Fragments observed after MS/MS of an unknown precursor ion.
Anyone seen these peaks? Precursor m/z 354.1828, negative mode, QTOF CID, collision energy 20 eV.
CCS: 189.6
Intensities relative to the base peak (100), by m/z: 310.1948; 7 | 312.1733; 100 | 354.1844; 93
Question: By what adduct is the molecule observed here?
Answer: [M-H]-
Question: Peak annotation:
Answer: 312.1733 C18H22N3O2-, 310.1948 C19H24N3O-
Question: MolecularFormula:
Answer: C20H25N3O3
Question: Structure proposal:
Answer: CC(=O)N(CC(=O)O)C1CCCN(Cc2cccc3cccnc23)CC1
Question: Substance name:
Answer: 2-(N-{1-[(quinolin-8-yl)methyl]azepan-4-yl}acetamido)acetic acid
